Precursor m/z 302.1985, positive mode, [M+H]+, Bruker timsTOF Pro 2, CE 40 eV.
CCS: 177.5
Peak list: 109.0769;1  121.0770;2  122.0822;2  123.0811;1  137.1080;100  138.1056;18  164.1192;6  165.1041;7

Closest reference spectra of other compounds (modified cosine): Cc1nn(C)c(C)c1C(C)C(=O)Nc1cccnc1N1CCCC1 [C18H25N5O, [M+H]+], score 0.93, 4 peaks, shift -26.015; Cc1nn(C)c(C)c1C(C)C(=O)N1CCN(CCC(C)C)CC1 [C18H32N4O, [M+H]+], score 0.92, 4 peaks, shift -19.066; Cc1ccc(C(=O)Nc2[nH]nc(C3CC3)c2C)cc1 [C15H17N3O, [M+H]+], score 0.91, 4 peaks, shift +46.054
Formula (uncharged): C16H23N5O
Determine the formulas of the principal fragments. 165.1041 C9H13N2O+; 164.1192 C9H14N3+; 137.1080 C8H13N2+
Proposed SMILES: Cc1nn(C)c(C)c1C(C)C(=O)Nc1ccc(N(C)C)cn1
Name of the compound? N-[5-(dimethylamino)pyridin-2-yl]-2-(1,3,5-trimethyl-1H-pyrazol-4-yl)propanamide
